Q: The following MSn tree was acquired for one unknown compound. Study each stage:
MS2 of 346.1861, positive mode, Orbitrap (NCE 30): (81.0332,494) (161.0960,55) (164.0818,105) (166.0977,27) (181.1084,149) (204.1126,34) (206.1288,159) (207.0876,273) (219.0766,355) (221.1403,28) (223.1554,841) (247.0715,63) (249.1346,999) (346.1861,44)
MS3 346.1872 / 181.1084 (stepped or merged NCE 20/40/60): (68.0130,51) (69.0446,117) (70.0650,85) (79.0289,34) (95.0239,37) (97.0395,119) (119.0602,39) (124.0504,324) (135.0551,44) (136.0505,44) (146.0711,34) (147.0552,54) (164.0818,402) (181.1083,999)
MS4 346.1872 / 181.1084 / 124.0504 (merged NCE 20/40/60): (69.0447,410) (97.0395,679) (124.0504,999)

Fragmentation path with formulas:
C17H24N5O3+, minus C9H11NO2 gives C8H13N4O+, minus C3H7N gives C5H6N3O+
ADDUCT	[M+H]+
FORMULA	C17H23N5O3
SMILES	CCCOc1nccnc1N1CCC(NC(=O)NCc2ccco2)C1
NAME	1-[(FURAN-2-YL)METHYL]-3-[1-(3-PROPOXYPYRAZIN-2-YL)PYRROLIDIN-3-YL]UREA
